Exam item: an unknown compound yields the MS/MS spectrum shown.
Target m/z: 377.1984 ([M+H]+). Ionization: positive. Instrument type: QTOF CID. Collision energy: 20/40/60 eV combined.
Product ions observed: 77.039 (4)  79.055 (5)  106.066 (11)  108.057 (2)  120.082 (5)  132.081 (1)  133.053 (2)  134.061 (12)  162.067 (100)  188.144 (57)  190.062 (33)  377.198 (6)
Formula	C22H24N4O2
Smiles	Cc1[nH]c2ccnn2c(=O)c1CC(=O)N1c2ccccc2C2(C)CCCCC12
